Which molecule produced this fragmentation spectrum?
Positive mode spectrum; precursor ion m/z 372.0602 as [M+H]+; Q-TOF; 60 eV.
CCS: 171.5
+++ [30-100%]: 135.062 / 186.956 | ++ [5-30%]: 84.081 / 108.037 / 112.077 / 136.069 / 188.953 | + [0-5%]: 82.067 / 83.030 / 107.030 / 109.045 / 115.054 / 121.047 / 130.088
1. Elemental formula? C16H19BrFNO3
2. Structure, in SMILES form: C1CCC(C(=O)O)CN1C(=O)C(C)Cc1ccc(F)c(Br)c1
3. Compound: 1-[3-(3-bromo-4-fluorophenyl)-2-methylpropanoyl]piperidine-3-carboxylic acid
